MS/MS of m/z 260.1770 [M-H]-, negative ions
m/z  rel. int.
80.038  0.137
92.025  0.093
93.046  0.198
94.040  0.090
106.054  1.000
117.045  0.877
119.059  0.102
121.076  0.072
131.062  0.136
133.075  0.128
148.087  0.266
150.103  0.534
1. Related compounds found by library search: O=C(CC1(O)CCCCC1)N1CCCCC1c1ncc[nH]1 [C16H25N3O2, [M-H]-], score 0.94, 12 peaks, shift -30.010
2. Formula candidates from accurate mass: C15H23N3O (+0.6 ppm), C13H28NO2P (-5.7 ppm), C14H28ClNO (-6.4 ppm); 5 CHNOPSFCl formulas within 10 ppm
3. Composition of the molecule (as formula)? C15H23N3O
4. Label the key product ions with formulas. 150.103 C8H12N3-; 148.087 C8H10N3-; 133.075 C8H9N2-; 131.062 C8H7N2-; 117.045 C7H5N2-; 106.054 C6H6N2-; 93.046 C5H5N2-; 80.038 C4H4N2-
5. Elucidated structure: C1CCCN(C(=O)CCC2CCC2)C1c1ncc[nH]1
6. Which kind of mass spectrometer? Bruker timsTOF Pro 2
7. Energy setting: 60 eV
8. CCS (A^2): 165.4
